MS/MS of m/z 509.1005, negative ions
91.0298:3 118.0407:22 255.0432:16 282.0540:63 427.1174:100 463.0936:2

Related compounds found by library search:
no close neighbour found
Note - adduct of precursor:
[M+HCOO]-
Which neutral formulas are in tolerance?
C28H12N6O2 (+0.3 ppm), C22H18Cl2N8 (-1.8 ppm), C10H19F6N6O6P (+3.3 ppm); 207 CHNOPSFCl formulas within 5 ppm
What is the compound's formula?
C22H18Cl2N8
Assign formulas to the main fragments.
427.1174 C22H16ClN8-, 118.0407 C6H4N3-, 91.0298 C5H3N2-
Which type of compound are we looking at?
Diazines / Pyrimidines and pyrimidine derivatives
Please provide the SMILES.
Cc1cnc(-c2cnc(NCCNc3ccc(C#N)cn3)nc2-c2ccc(Cl)cc2Cl)[nH]1
Instrument:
Orbitrap ID-X, MSn scans merged into one pseudo-MS2
CE:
NCE 15/20/40/60 merged
